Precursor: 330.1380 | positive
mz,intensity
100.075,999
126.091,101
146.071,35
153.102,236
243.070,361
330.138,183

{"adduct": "[M+H]+", "neutral_mass": "329.1310", "candidate_formulas": "C16H19N5OS (-0.9 ppm), C8H21ClFN9S (-1.8 ppm), C11H22F2N3O4P (-2.7 ppm), C18H20ClN3O (+3.7 ppm); 21 CHNOPSFCl formulas within 5 ppm", "formula": "C16H19N5OS", "fragments": "243.070 C12H11N4S+, 126.091 C7H12NO+, 100.075 C5H10NO+", "diagnostic_ions": "100.075 = methylene-morpholinium", "smiles": "C(CCN1CCOCC1)c1nn2c(-c3ccccc3)nnc2s1", "instrument": "Orbitrap ID-X", "collision_energy": "NCE 30%"}
